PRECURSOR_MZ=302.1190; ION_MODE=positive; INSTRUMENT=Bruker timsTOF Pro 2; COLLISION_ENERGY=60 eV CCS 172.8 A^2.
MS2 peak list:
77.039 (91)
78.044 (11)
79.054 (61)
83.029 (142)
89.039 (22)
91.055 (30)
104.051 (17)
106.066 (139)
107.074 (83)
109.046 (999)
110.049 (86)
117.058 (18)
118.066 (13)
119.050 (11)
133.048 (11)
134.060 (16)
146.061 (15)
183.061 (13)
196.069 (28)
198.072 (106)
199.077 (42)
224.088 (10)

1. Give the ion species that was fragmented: [M+H]+
2. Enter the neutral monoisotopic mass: 301.1114
3. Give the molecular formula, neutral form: C17H16FNO3
4. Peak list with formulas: 198.072 C13H9FN+; 109.046 C7H6F+; 79.054 C6H7+; 77.039 C6H5+
5. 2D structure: COC(=O)c1ccc(C)c(NC(=O)Cc2ccc(F)cc2)c1
6. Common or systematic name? methyl 3-[2-(4-fluorophenyl)acetamido]-4-methylbenzoate
